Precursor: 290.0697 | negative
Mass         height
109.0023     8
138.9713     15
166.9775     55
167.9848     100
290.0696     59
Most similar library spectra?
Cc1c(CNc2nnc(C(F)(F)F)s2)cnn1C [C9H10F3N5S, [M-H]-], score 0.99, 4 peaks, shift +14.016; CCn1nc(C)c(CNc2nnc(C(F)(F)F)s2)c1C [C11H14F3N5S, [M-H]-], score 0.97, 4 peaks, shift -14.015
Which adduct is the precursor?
[M-H]-
Molecular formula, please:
C10H12F3N5S
Which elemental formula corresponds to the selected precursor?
C10H11F3N5S-
What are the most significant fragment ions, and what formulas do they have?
167.9848 C3HF3N3S-
Groups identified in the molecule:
pyrazole, trifluoromethyl
Common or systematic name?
5-(trifluoromethyl)-N-[(1,3,5-trimethyl-1H-pyrazol-4-yl)methyl]-1,3,4-thiadiazol-2-amine
Compound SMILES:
Cc1nn(C)c(C)c1CNc1nnc(C(F)(F)F)s1
MS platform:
Bruker timsTOF Pro 2
Which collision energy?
20 eV
Collision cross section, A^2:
163.1
